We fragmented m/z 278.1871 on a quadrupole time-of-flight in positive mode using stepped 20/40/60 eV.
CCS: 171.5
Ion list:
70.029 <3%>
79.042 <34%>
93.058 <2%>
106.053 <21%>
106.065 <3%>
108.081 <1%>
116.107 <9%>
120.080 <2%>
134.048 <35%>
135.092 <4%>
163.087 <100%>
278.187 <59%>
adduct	[M+H]+
formula	C15H23N3O2
smiles	CCC(NC(=O)N1CCOCC1CC)c1ccncc1
